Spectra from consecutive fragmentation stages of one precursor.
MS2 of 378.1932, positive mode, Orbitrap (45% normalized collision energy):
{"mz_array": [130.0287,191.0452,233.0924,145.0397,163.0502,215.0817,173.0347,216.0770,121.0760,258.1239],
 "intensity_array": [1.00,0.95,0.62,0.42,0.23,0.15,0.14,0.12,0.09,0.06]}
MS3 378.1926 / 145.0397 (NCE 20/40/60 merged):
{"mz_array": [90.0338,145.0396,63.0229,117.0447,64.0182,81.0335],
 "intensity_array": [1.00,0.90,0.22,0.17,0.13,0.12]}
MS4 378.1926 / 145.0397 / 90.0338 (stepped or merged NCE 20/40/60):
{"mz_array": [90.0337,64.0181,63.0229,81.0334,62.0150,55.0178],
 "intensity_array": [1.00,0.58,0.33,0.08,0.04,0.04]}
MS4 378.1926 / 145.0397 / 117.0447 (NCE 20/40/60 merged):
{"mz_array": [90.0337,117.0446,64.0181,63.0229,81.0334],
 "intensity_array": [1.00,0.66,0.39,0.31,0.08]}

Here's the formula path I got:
C21H24N5O2+, minus C13H19N3O gives C8H5N2O+, minus C2HNO gives C6H4N+
C21H24N5O2+, minus C13H19N3O gives C8H5N2O+, minus CO gives C7H5N2+
What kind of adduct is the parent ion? [M+H]+. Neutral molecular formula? C21H23N5O2. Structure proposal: CC(C)n1nc(C(=O)N2CCN(c3ccccn3)CC2)c2ccccc2c1=O.
